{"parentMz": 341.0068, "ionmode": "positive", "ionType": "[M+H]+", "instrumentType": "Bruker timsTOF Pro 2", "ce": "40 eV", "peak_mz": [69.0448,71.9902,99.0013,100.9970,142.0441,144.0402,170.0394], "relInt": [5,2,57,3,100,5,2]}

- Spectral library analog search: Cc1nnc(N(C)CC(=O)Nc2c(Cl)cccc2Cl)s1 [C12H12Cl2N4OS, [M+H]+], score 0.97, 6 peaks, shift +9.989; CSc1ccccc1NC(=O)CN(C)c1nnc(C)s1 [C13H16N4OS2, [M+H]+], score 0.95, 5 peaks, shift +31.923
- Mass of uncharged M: 339.9993
- Deduce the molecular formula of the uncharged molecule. C12H13BrN4OS
- Structure, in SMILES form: Cc1nnc(N(C)CC(=O)Nc2ccccc2Br)s1
